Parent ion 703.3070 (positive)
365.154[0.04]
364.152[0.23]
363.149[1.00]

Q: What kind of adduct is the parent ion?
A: [2M+Na]+
Q: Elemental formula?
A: C20H21FN2O2
Q: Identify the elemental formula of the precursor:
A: C40H42F2N4NaO4+
Q: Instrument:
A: Bruker timsTOF Pro 2
Q: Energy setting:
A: 20/40/60 eV combined
Q: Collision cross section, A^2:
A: 264.4
